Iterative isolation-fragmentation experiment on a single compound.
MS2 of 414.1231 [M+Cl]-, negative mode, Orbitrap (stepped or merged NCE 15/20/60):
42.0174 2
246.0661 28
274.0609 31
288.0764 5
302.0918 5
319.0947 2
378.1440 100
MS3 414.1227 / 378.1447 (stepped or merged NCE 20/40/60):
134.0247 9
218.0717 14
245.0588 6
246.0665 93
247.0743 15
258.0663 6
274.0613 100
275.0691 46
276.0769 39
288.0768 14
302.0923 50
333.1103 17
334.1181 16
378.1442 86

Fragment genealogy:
C21H21ClN3O4-, minus ClH gives C21H20N3O4-
Formula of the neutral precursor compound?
C21H21N3O4
Any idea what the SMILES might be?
C#Cc1cccc(Nc2ncnc3cc(OCCOC)c(OCCO)cc23)c1
